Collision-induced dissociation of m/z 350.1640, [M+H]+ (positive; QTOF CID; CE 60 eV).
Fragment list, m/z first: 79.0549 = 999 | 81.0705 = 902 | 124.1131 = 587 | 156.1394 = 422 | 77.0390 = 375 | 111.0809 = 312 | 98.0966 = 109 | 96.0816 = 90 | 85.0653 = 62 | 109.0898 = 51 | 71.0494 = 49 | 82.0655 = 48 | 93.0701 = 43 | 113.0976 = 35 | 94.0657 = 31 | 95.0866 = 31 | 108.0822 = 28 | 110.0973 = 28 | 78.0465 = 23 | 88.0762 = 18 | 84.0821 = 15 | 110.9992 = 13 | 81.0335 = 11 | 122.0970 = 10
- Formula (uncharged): C18H24ClN3O2
- Molecular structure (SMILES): COCC1CCCCN(CCc2nc(-c3cccc(Cl)c3)no2)C1
